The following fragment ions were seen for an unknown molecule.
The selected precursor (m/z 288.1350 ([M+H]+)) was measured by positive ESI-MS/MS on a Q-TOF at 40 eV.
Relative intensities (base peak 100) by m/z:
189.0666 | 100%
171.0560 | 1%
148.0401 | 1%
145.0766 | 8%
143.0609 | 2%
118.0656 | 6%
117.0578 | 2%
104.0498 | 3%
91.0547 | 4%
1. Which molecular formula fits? C15H17N3O3
2. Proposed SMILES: CC(=O)NCC(C)OC(=O)c1ccc(-n2ccnc2)cc1
3. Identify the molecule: 1-acetamidopropan-2-yl 4-(1H-imidazol-1-yl)benzoate
